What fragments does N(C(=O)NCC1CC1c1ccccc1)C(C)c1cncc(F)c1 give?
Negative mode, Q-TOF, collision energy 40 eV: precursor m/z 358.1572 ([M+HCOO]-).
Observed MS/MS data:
96.025 = 100 "C5H3FN-"
150.024 = 17 "C7H3FN2O-"
172.077 = 11 "C11H10NO-"
165.048 = 9 "C8H6FN2O-"
91.055 = 6 "C7H7-"
139.068 = 4 "C7H8FN2-"
Ion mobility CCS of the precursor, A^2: 187.8
